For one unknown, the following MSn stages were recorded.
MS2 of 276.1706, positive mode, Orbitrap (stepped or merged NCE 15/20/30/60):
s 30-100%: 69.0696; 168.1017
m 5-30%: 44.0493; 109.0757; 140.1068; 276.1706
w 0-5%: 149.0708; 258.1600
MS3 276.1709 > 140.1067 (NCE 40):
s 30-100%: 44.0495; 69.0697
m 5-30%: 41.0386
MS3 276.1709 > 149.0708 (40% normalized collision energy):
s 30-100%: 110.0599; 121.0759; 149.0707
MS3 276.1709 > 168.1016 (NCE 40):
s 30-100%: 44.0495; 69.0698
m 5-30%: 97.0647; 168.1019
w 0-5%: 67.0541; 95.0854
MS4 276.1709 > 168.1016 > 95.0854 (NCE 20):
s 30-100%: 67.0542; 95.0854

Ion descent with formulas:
C15H22N3O2+ -(C7H8N2O)-> C8H14NO+
C15H22N3O2+ -(C7H13NO)-> C8H9N2O+
C15H22N3O2+ -(C6H8N2)-> C9H14NO2+
- Adduct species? [M+H]+
- Based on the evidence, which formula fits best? C15H21N3O2
- Structure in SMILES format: Cc1ccnc(NC(=O)CN(C)C(=O)C2CCCC2)c1
